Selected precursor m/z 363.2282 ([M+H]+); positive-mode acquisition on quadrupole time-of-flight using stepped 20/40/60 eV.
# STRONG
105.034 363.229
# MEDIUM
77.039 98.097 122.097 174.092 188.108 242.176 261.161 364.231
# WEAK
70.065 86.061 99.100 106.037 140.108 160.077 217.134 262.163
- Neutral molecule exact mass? 362.2206
- Which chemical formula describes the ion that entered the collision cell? C20H31N2O4+
- Dominant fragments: 174.092 C11H12NO+; 105.034 C7H5O+; 98.097 C6H12N+
- Formula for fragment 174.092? C11H12NO+
- What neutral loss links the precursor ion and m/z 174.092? C9H19NO3
- Hallmark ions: 105.034 = benzoyl, 77.039 = phenyl
- What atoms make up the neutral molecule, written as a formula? C20H30N2O4
- What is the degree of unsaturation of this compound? 7
- Functional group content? amide, alcohol, tertiary amine, benzene ring, piperidine
- What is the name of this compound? N-(1-{2-hydroxy-3-[(oxolan-2-yl)methoxy]propyl}piperidin-4-yl)benzamide
- Connectivity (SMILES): O=C(NC1CCN(CC(O)COCC2CCCO2)CC1)c1ccccc1
